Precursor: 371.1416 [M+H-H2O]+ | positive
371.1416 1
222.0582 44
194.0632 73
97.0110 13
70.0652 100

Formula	C20H24N2O4S
Fragments	222.0582 C11H12NO2S+, 194.0632 C10H12NOS+, 97.0110 C5H5S+, 70.0652 C4H8N+
Smiles	COc1ccc(C(O)CNC(=O)C2CCCN2C(=O)Cc2cccs2)cc1
Instrument	Orbitrap ID-X
Collision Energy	NCE 15/20/60 merged
